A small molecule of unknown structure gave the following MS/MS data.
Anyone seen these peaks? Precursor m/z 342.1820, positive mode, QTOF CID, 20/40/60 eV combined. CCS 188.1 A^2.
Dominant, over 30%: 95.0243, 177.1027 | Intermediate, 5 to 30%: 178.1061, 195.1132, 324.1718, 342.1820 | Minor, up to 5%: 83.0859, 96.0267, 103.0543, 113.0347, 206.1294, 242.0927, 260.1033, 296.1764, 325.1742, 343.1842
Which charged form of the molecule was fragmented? [M+H]+
Which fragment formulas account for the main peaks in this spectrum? 324.1718 C19H22N3O2+, 177.1027 C10H13N2O+, 95.0243 C4H3N2O+
Fragment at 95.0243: C4H3N2O+
What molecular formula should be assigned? C19H23N3O3
double_bond_equivalents: 10
Identify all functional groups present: carboxylic acid, amide, benzene ring, pyrazole
Best-matching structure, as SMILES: O=C(NCC(C(=O)O)c1ccccc1)c1cnn(C2CCCCC2)c1
